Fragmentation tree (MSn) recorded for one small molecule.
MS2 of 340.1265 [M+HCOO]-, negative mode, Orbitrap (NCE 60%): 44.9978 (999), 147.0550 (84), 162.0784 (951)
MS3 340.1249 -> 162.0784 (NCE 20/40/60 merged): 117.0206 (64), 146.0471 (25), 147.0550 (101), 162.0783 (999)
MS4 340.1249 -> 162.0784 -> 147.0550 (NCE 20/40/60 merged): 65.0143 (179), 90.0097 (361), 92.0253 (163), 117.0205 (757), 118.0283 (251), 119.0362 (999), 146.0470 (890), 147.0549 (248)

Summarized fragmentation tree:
C13H18N5O6- -(C6H10O6)-> C7H8N5- -(CH3)-> C6H5N5-
- Deduce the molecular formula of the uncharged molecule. C12H17N5O4
- What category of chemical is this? Nucleosides, nucleotides, and analogues / Purine nucleosides
- What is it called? N6,N6-Dimethyladenosine
- Output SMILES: O1C(CO)C(O)C(O)C1n1cnc2c(N(C)C)ncnc21
